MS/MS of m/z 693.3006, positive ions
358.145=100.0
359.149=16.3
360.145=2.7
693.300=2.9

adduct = [2M+Na]+
neutral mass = 335.1555
formula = C18H25NO3S
fragments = 358.145 C18H25NNaO3S+
instrument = Bruker timsTOF Pro 2
collision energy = 20 eV
ccs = 259.1
